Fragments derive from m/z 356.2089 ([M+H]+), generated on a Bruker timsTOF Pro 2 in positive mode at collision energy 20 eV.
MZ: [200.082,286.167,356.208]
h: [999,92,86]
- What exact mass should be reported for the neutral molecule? 355.2008
- Possible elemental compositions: C19H25N5O2 (+2.2 ppm), C14H26ClN9 (+4.7 ppm), C12H30N5O5P (+8.9 ppm); 33 CHNOPSFCl formulas within 10 ppm
- Composition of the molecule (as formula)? C19H25N5O2
- Does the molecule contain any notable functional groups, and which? amide, benzene ring, piperazine
- Annotated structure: CCc1nc(-c2ccc(C(=O)N3CCN(C(=O)C(C)C)CC3)cc2)n[nH]1
